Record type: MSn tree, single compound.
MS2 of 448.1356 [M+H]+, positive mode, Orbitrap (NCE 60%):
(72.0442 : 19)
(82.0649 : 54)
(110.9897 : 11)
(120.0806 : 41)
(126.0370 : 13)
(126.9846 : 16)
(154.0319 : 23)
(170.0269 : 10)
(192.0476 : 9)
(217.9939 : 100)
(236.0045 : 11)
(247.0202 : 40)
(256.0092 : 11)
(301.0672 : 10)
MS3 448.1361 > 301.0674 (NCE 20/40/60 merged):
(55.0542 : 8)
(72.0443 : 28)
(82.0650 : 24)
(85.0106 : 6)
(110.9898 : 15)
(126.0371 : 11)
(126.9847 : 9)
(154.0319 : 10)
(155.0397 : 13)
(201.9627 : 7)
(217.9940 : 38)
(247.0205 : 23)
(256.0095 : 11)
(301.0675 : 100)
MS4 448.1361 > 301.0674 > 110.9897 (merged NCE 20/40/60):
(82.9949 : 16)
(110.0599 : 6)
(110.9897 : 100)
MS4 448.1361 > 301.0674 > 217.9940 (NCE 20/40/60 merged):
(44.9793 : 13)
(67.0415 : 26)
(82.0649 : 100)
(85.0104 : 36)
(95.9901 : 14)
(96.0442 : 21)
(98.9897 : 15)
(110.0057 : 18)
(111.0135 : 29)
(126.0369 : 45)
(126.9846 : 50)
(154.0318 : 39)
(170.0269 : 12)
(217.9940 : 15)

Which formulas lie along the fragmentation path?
C21H26N3O4S2+ -(C9H9NO)-> C12H17N2O3S2+ -(C7H14N2O2S)-> C5H3OS+
C21H26N3O4S2+ -(C9H9NO)-> C12H17N2O3S2+ -(C5H9N)-> C7H8NO3S2+
Formula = C21H25N3O4S2
Smiles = CN(C)C(=O)c1csc(S(=O)(=O)N2CCC(C(=O)N3CCc4ccccc43)CC2)c1
Name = 5-{[4-(2,3-DIHYDRO-1H-INDOLE-1-CARBONYL)PIPERIDIN-1-YL]SULFONYL}-N,N-DIMETHYLTHIOPHENE-3-CARBOXAMIDE
